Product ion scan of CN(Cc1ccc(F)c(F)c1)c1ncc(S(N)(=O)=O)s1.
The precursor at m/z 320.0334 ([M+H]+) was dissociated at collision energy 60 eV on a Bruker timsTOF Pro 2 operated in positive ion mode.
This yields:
{"ions": [[77.020,2],[77.039,4],[101.020,22],[107.029,13],[127.036,100]]}
